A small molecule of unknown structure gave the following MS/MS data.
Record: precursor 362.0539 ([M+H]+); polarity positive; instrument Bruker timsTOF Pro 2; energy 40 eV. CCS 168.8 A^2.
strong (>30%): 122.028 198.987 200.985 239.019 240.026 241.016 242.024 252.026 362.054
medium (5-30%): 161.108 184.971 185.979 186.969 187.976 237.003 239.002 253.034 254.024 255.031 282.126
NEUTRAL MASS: 361.0460
PRECURSOR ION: C13H21BrN3O2S+
FRAGMENTS: 253.034 C11H14BrN2+, 240.026 C10H13BrN2+, 239.019 C10H12BrN2+, 237.003 C10H10BrN2+, 198.987 C7H8BrN2+, 185.979 C6H7BrN2+, 184.971 C6H6BrN2+, 122.028 C3H8NO2S+
FORMULA: C13H20BrN3O2S
RDBE: 5
GROUPS: aniline nitrogen; sulfonamide; pyridine; piperidine; aryl bromide
SMILES: C1C(CN(C)S(C)(=O)=O)CCCN1c1cncc(Br)c1
NAME: N-{[1-(5-bromopyridin-3-yl)piperidin-3-yl]methyl}-N-methylmethanesulfonamide
